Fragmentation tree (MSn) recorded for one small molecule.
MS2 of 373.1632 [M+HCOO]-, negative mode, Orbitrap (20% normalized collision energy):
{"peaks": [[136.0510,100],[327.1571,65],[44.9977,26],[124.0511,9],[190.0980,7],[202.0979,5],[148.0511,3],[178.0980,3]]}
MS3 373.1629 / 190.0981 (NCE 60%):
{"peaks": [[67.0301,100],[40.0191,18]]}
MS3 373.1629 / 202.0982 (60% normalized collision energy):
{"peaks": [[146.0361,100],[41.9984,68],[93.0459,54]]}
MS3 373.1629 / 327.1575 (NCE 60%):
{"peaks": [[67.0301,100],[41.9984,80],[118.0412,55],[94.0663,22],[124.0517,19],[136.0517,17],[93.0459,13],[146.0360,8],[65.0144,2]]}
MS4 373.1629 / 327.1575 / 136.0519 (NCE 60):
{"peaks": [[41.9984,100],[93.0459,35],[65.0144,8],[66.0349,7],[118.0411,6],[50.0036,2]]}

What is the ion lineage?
C17H21N6O4-, minus C7H9N3O3 gives C10H12N3O-
C17H21N6O4-, minus C6H9N3O3 gives C11H12N3O-
C17H21N6O4-, minus CH2O2 gives C16H19N6O2-, minus C10H13N3O gives C6H6N3O-
{"formula": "C16H20N6O2", "smiles": "C1(n2ccc(C(=O)NC)n2)CCCN(c2ccncc2C(N)=O)C1"}
